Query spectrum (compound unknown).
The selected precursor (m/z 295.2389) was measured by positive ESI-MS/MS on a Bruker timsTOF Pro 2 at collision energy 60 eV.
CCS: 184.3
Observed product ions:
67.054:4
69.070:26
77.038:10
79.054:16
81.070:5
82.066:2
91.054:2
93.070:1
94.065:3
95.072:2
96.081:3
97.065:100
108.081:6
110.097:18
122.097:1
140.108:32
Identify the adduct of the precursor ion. [M+H]+. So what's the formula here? C17H30N2O2. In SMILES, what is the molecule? C1CC2(CCOC2)CN1CC(=O)NCCC1CCCCC1.
